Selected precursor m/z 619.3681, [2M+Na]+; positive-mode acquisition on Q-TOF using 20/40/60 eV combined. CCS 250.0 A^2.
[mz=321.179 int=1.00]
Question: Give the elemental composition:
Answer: C15H26N2O4
